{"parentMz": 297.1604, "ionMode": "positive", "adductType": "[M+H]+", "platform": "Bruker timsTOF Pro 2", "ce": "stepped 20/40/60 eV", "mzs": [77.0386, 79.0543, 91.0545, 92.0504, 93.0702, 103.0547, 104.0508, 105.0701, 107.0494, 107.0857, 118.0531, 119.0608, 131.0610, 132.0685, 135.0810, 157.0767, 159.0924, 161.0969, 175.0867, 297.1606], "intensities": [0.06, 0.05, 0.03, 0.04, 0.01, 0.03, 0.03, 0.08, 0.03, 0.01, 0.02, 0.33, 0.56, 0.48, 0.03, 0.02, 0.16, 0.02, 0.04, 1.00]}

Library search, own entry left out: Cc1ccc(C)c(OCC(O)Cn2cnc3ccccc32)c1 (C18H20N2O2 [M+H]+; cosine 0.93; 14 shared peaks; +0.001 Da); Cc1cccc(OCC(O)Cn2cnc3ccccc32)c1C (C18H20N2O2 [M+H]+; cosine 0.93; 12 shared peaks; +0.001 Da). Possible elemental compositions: C18H20N2O2 (+2.2 ppm), C17H25ClO2 (-4.0 ppm), C11H25FN4S2 (+9.0 ppm); 23 CHNOPSFCl formulas within 10 ppm. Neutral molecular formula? C18H20N2O2. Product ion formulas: 175.0867 C10H11N2O+; 159.0924 C10H11N2+; 132.0685 C8H8N2+; 131.0610 C8H7N2+; 119.0608 C7H7N2+; 105.0701 C8H9+; 79.0543 C6H7+; 77.0386 C6H5+. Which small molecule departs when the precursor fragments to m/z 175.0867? C8H10O. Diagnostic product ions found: 107.0494 = hydroxybenzyl; 91.0545 = benzyl/tropylium; 77.0386 = phenyl. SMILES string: c12ccccc1n(CC(O)COc1ccc(CC)cc1)cn2.
